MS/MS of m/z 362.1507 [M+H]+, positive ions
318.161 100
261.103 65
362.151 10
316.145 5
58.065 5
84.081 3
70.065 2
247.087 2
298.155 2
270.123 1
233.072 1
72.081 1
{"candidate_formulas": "C18H20FN3O4 (-1.0 ppm), C21H19N3O3 (+2.2 ppm), C19H16FN7 (-4.7 ppm); 41 CHNOPSFCl formulas within 5 ppm", "formula": "C18H20FN3O4", "precursor_ion": "C18H21FN3O4+", "fragments": "318.161 C17H21FN3O2+; 316.145 C17H19FN3O2+; 261.103 C14H14FN2O2+; 58.065 C3H8N+", "neutral_losses": "CO2 (carbon dioxide) to 318.161; CH2O2 (formic acid (or H2O + CO)) to 316.145", "groups": "carboxylic acid; tertiary amine; aniline nitrogen; benzene ring; pyridine; piperazine; aryl fluoride", "smiles": "CC1COc2c(N3CCN(C)CC3)c(F)cc3c(=O)c(C(=O)O)cn1c23", "name": "Levofloxacin", "reported_from": "Streptomyces hygroscopicus", "instrument": "Orbitrap ID-X", "collision_energy": "30% (normalized)"}
